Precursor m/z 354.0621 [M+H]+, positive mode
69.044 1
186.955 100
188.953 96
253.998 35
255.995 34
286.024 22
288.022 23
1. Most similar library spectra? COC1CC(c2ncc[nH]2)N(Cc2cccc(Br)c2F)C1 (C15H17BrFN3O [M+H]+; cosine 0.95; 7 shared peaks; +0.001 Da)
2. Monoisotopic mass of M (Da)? 353.0539
3. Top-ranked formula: C15H17BrFN3O
4. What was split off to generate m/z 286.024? C3H4N2
5. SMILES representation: COC1CC(c2ncc[nH]2)N(Cc2c(F)cccc2Br)C1
6. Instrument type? Bruker timsTOF Pro 2
7. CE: 40 eV
8. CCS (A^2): 163.1
